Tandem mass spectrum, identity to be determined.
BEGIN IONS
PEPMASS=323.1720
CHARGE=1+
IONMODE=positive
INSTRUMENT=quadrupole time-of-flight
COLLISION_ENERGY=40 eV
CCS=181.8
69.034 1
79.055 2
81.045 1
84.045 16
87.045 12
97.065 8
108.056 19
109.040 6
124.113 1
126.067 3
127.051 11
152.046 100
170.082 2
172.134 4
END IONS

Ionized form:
[M+H]+
Precursor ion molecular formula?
C15H23N4O4+
Annotate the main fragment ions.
152.046 C6H6N3O2+, 127.051 C5H7N2O2+, 108.056 C5H6N3+, 87.045 C4H7O2+, 84.045 C4H6NO+
Fragment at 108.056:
C5H6N3+
What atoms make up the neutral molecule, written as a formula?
C15H22N4O4
Can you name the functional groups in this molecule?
methoxy, urea, morpholine, pyrimidine
Title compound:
N-(2-methoxypyrimidin-4-yl)-2-methyl-1,9-dioxa-4-azaspiro[5.5]undecane-4-carboxamide
Which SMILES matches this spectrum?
c1(NC(=O)N2CC(C)OC3(CCOCC3)C2)ccnc(OC)n1
